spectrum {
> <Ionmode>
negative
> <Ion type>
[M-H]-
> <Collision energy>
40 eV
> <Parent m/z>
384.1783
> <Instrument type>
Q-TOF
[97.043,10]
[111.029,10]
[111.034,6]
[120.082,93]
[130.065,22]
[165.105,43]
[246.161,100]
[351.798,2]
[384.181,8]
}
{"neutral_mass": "385.1824", "precursor_ion": "C21H26N3O2S-", "fragments": "165.105 C9H13N2O-, 120.082 C8H10N-, 111.029 C6H7S-", "formula": "C21H27N3O2S", "rdbe": "10", "groups": "amide; tertiary amine; benzene ring; piperazine; thiophene", "smiles": "Cc1cccc(C)c1NC(=O)CN1CCN(C(=O)CCc2cccs2)CC1"}
